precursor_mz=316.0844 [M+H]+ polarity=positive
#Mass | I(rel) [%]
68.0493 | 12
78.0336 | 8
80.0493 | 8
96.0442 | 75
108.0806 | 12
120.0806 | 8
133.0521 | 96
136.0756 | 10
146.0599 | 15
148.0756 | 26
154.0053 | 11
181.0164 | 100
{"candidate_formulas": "C16H14ClN3O2 (-1.1 ppm), C9H13F4N5OS (-1.8 ppm), C11H11F2N5O4 (-2.5 ppm), C13H15ClFN3O3 (-4.7 ppm); 24 CHNOPSFCl formulas within 5 ppm", "formula": "C16H14ClN3O2", "precursor_ion": "C16H15ClN3O2+", "groups": "benzene ring, pyridine, aryl chloride", "smiles": "Clc1ccc2oc(N3CC(COc4cccnc4)C3)nc2c1", "instrument": "Orbitrap ID-X", "collision_energy": "60% (normalized)"}
